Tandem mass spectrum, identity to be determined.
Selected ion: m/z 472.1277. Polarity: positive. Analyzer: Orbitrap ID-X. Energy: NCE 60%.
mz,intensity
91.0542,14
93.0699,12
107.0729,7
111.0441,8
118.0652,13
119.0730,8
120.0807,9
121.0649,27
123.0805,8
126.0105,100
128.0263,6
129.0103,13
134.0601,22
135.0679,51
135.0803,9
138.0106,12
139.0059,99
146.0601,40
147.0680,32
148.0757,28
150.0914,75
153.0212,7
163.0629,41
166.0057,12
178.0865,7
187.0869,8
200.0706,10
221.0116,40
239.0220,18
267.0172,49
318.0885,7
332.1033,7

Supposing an [M+H]+ ion, M works out to 472.1277 - 1.0073 = 471.1204 Da.
Accurate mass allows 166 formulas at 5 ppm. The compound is C23H22ClN3O6 (+1.5 ppm, 14 rings plus double bonds).
Main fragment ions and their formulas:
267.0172 C11H8ClN2O4+, loss of C12H15NO2
239.0220 C10H8ClN2O3+, loss of C13H15NO3
221.0116 C10H6ClN2O2+, loss of C13H17NO4
150.0914 C9H12NO+, loss of C14H11ClN2O5
148.0757 C9H10NO+, loss of C14H13ClN2O5
146.0601 C9H8NO+, loss of C14H15ClN2O5
134.0601 C8H8NO+, loss of C15H15ClN2O5
121.0649 C8H9O+, loss of C15H14ClN3O5
91.0542 C7H7+, loss of C16H16ClN3O6
Fragment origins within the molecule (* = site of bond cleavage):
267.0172 *OC(=O)c1nn(-c2ccccc2Cl)c(=O)cc1O*
221.0116 *Oc1cc(=O)n(-c2ccccc2Cl)nc1*
150.0914 *CC(=O)Nc1cc(C)ccc1*
148.0757 *CC(=O)Nc1cc(C)ccc1*
Everything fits Clc1ccccc1-n1nc(C(=O)OCC)c(OCC(=O)Nc2cc(C)ccc2OC)cc1=O, a C23H22ClN3O6 molecule.
